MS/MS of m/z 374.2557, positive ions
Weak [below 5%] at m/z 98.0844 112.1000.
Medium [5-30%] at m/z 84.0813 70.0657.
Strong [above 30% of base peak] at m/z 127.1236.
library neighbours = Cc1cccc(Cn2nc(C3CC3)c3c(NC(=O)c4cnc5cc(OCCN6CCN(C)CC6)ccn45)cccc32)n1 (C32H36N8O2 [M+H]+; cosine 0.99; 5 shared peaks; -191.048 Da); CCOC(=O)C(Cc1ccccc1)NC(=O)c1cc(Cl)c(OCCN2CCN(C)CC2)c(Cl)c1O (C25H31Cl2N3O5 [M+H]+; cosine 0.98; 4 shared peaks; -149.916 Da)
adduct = [M+H]+
formula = C20H31N5O2
precursor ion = C20H32N5O2+
rdbe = 8
groups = amide, tertiary amine, pyridine, piperidine, piperazine
smiles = C1(CNC(=O)c2ccccn2)CCN(C(=O)C(C)N2CCN(C)CC2)CC1
instrument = Bruker timsTOF Pro 2
collision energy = 40 eV
ccs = 190.0
